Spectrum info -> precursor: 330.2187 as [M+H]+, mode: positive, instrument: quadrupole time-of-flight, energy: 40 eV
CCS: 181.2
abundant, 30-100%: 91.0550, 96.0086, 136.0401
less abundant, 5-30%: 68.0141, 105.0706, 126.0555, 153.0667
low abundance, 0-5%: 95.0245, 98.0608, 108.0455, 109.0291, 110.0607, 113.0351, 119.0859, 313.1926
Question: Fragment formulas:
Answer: 153.0667 C7H9N2O2+, 136.0401 C7H6NO2+, 105.0706 C8H9+, 96.0086 C4H2NO2+, 91.0550 C7H7+
Question: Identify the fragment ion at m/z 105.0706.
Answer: C8H9+
Question: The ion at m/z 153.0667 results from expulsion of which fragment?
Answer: C12H19N
Question: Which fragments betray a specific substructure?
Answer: 91.0550 = benzyl/tropylium
Question: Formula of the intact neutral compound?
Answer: C19H27N3O2
Question: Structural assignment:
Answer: C(C)CC(CCc1ccccc1)NC(=O)c1conc1C(C)(C)N
Question: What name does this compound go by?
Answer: 3-(2-aminopropan-2-yl)-N-(1-phenylhexan-3-yl)-1,2-oxazole-4-carboxamide
